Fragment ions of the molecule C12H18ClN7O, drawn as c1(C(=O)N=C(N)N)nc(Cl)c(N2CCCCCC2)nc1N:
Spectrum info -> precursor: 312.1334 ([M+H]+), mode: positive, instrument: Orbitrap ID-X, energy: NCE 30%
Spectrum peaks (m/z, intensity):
MAJOR:
271.0955
MODERATE:
253.0850,312.1336
MINOR:
183.0685,227.1059
